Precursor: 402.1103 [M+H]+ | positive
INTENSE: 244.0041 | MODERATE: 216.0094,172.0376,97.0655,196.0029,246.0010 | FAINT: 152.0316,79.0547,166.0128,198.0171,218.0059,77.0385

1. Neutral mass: 401.1021
2. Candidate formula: C17H18F3N3O3S
3. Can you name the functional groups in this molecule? amide, pyridine, thiophene, trifluoromethyl
4. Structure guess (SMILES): C1COCCC1(CNC(=O)c1sc2nc(C(F)(F)F)ccc2c1C)C(N)=O
5. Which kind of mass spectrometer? Bruker timsTOF Pro 2
6. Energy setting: 60 eV
7. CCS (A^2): 192.7
